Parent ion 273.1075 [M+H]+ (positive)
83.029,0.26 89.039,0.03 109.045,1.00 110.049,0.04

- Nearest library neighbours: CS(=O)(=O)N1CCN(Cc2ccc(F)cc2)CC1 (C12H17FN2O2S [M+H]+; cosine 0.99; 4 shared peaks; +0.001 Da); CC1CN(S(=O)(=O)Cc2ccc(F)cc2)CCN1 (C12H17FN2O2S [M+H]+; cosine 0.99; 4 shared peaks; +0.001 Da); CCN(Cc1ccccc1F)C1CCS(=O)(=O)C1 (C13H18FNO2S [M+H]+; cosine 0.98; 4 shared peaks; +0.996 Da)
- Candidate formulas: C7H12F4N6O (-2.4 ppm), C12H17FN2O2S (+2.7 ppm), C17H14F2O (-3.9 ppm), C12H12N6O2 (-7.2 ppm), C7H20N4O3S2 (+9.3 ppm); 29 CHNOPSFCl formulas within 10 ppm
- Molecular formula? C12H17FN2O2S
- Which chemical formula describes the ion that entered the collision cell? C12H18FN2O2S+
- Annotate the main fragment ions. 109.045 C7H6F+
- Which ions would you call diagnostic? 109.045 = fluorobenzyl
- Inferred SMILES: NC1CCCN(S(=O)(=O)Cc2ccc(F)cc2)C1
- Instrument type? Bruker timsTOF Pro 2
- Energy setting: 60 eV
- Collision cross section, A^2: 161.7
